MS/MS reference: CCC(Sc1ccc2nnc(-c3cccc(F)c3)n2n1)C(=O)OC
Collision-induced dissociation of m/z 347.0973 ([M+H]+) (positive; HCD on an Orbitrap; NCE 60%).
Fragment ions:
HIGH, >30%: [73.0103]
MID, 5-30%: [44.9792,55.0176,87.0437,105.0365,137.0507,215.0726]
LOW, <5%: [46.9948,167.0072,245.0293]
